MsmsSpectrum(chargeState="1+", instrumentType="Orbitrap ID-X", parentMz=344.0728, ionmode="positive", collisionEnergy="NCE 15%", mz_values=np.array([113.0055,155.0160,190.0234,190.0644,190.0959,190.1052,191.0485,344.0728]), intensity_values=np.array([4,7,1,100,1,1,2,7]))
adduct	[M+H]+
formula	C13H17N3O4S2
fragments	190.0644 C6H12N3O2S+, 155.0160 C7H7O2S+
smiles	CCn1cc(S(=O)(=O)NC(CC(=O)O)c2ccsc2)nc1C
